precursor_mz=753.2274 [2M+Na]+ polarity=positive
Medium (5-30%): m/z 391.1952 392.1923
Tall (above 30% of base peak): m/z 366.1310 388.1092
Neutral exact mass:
365.1187
Identify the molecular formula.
C17H17F2N3O4
Which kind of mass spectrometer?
Bruker timsTOF Pro 2
CE:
40 eV
CCS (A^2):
255.9
